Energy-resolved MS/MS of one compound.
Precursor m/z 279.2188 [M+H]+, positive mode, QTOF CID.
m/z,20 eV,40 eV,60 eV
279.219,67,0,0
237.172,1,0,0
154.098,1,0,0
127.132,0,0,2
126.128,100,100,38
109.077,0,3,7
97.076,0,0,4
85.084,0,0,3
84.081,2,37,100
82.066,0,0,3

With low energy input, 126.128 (C8H16N+) is the prominent product ion; with high energy input, 84.081 (C5H10N+) is.
Question: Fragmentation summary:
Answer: 126.128 C8H16N+, 84.081 C5H10N+
Question: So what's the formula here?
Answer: C15H26N4O
Question: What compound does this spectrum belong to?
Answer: N-[2-(1-methyl-1H-imidazol-2-yl)ethyl]-1-(propan-2-yl)piperidine-2-carboxamide
Question: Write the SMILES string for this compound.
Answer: CC(C)N1CCCCC1C(=O)NCCc1nccn1C
